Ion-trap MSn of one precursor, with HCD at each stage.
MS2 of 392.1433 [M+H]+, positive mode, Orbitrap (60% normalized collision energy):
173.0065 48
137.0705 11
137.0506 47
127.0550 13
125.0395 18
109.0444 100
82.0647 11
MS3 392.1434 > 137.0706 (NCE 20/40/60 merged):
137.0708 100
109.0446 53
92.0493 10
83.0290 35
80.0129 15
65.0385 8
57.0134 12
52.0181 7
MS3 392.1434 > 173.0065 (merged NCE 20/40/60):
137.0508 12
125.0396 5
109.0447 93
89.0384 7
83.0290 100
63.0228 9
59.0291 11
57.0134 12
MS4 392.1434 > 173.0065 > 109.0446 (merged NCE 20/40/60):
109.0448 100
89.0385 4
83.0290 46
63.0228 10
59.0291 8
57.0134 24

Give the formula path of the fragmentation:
C19H23FN3O3S+ -(C12H14FNO2S)-> C7H9N2O+
C19H23FN3O3S+ -(C12H17N3O)-> C7H6FO2S+ -(O2S)-> C7H6F+
{"formula": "C19H22FN3O3S", "smiles": "Cc1cc(F)ccc1S(=O)(=O)N1CCC(COc2ccc(C3CC3)nn2)C1"}
